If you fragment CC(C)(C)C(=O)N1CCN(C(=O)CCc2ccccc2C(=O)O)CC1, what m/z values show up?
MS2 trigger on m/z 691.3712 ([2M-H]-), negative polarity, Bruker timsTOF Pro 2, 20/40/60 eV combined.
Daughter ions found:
[
[345.182,100] [C19H25N2O4-]
[169.135,12] [C9H17N2O-]
[131.050,6] [C9H7O-]
]
Ion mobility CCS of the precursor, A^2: 260.8
